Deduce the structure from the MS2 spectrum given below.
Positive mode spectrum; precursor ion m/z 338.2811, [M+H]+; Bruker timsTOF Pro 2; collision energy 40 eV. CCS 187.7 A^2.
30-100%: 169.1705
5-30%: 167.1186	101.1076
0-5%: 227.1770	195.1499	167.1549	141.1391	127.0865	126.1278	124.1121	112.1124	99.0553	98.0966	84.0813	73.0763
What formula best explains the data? C19H35N3O2. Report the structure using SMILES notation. CC1CC(CCNC(=O)N2CCCN(C3CCCC3)CC2)CCO1.
